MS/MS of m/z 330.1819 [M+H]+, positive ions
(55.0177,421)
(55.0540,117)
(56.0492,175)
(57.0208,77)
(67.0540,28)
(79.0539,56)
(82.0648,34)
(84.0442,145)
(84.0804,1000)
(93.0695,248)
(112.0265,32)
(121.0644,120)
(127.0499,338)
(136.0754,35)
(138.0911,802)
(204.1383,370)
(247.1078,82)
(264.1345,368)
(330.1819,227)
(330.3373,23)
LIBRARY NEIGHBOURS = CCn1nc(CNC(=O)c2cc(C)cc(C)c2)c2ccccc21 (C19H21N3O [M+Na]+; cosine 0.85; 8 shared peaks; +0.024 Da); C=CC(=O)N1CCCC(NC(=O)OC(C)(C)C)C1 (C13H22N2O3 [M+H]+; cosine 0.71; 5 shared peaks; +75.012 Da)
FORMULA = C18H23N3O3
FRAGMENTS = 264.1345 C13H18N3O3+, 204.1383 C13H18NO+, 138.0911 C8H12NO+, 127.0499 C5H7N2O2+, 93.0695 C7H9+, 84.0804 C5H10N+, 56.0492 C3H6N+, 55.0177 C3H3O+
DIAGNOSTIC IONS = 84.0804 = tetrahydropyridinium (piperidine type)
GROUPS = amide, methoxy, piperidine, pyrimidine
SMILES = c1(OC2CCN(C(=O)C3CC4C=CC3C4)CC2)ncc(OC)cn1
INSTRUMENT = Orbitrap ID-X, MSn scans merged into one pseudo-MS2
COLLISION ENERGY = stepped or merged NCE 20/30/40/60
